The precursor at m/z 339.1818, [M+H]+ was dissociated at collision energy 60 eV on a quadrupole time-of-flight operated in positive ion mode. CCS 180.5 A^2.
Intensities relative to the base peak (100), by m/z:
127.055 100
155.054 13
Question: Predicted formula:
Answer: C19H22N4O2
Question: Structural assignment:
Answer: CN(C)Cc1nc(C(C)(C)NC(=O)c2cccc3ccccc23)no1
Question: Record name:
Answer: N-(2-{5-[(dimethylamino)methyl]-1,2,4-oxadiazol-3-yl}propan-2-yl)naphthalene-1-carboxamide
